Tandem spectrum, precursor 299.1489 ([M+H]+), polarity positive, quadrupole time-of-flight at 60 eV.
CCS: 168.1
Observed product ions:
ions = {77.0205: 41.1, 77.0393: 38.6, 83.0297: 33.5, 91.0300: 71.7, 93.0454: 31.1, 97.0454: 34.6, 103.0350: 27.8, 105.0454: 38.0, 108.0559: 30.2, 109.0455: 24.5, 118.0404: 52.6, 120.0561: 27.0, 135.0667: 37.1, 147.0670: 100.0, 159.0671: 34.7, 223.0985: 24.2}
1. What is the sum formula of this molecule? C14H17F3N4
2. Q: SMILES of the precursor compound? Cc1cc(C#N)nc(N2CCC(C(F)(F)F)C(C)(C)C2)n1
